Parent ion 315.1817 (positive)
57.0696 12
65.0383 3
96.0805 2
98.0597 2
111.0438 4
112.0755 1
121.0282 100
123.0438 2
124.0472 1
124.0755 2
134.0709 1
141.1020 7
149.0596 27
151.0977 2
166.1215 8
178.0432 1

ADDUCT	[M+H]+
FORMULA	C17H22N4O2
PRECURSOR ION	C17H23N4O2+
FRAGMENTS	166.1215 C8H14N4+; 149.0596 C9H9O2+; 121.0282 C7H5O2+; 65.0383 C5H5+
SMILES	CCOc1ccc(C(=O)NCc2cc(C)nc(N(C)C)n2)cc1
INSTRUMENT	Orbitrap ID-X
COLLISION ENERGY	60% (normalized)
